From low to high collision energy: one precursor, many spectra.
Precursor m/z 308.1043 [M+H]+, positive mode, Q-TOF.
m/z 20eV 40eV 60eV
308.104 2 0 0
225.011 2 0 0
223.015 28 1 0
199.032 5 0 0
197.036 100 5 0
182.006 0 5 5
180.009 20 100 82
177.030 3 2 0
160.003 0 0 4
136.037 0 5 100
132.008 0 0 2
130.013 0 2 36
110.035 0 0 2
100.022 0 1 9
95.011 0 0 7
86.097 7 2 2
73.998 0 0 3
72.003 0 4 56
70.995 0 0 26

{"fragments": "223.015 C7H6F3N2OS+; 197.036 C6H8F3N2S+; 180.009 C6H5F3NS+", "formula": "C12H16F3N3OS", "smiles": "C(F)(F)(F)C(NC(=O)NC1(CC)CC1)c1nc(C)cs1", "name": "3-(1-ethylcyclopropyl)-1-[2,2,2-trifluoro-1-(4-methyl-1,3-thiazol-2-yl)ethyl]urea"}
